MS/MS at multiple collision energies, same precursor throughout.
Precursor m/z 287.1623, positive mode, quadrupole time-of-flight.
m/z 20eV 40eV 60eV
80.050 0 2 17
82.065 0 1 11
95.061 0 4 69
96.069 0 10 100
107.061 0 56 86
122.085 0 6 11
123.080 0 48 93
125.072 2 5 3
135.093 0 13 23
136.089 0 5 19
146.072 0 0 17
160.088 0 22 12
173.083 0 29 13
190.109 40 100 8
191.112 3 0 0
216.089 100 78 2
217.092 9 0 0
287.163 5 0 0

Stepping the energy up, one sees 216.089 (C10H10N5O+) lose its lead to 96.069 (C5H8N2+).
{"adduct": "[M+H]+", "fragments": "216.089 C10H10N5O+, 190.109 C9H12N5+, 173.083 C9H9N4+, 107.061 C6H7N2+, 96.069 C5H8N2+, 95.061 C5H7N2+, 82.065 C5H8N+, 80.050 C5H6N+", "formula": "C14H18N6O", "smiles": "Cc1cc(C)nc(-n2nccc2NC(=O)NC2CC2C)n1"}
